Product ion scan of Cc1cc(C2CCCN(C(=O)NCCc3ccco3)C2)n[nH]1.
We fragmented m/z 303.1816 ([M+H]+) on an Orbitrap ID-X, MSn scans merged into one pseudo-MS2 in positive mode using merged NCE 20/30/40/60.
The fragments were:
Short (≤ 5 %): 67.0542 [C5H7+] 77.0385 [C6H5+] 93.0573 [C6H7N+] 106.0651 [C7H8N+] 121.0760 [C7H9N2+] 132.0682 [C8H8N2+] 136.0756 [C8H10NO+]. Medium (5–30 %): 41.0386 [C3H5+] 42.0339 [C2H4N+] 70.0651 [C4H8N+] 79.0542 [C6H7+] 94.0286 [C5H4NO+] 97.0760 [C5H9N2+] 157.0760 166.1339 [C9H16N3+]. Tall (> 30 %): 95.0603 [C5H7N2+] 147.0917 [C9H11N2+] 149.1074 [C9H13N2+] 175.0867 [C10H11N2O+] 192.1131 [C10H14N3O+].
